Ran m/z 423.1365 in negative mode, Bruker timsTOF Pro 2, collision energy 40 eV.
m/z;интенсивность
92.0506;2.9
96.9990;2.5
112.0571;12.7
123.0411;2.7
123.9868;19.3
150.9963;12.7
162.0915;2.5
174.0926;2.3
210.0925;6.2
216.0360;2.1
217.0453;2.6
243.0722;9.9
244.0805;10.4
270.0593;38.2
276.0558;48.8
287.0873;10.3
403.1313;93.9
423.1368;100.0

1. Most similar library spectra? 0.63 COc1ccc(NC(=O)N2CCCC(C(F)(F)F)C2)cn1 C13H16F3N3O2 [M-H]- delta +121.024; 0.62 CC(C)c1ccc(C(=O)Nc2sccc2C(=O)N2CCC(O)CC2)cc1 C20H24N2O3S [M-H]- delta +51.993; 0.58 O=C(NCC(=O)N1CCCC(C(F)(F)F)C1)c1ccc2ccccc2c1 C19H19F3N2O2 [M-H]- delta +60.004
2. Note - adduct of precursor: [M-H]-
3. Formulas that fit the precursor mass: C11H28Cl2FN8O2P (+0.9 ppm), C21H23F3N2O2S (+1.3 ppm), C15H22F2N4O8 (+7.6 ppm); 214 CHNOPSFCl formulas within 10 ppm
4. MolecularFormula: C21H23F3N2O2S
5. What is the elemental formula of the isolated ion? C21H22F3N2O2S-
6. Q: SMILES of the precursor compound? CC(C)c1ccc(C(=O)Nc2sccc2C(=O)N2CCCC(C(F)(F)F)C2)cc1
7. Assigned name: 4-(propan-2-yl)-N-{3-[3-(trifluoromethyl)piperidine-1-carbonyl]thiophen-2-yl}benzamide
